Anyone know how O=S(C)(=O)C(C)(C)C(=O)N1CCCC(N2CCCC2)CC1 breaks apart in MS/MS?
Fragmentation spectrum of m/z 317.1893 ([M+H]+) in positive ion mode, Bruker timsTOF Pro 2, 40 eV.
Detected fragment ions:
81.071 28.1
96.081 61.2
97.089 19.6
98.097 15.5
108.081 20.9
109.089 17.5
110.097 100.0
123.105 30.9
138.128 17.0
166.123 54.7
167.131 40.6
167.155 28.5
Collision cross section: 166.2
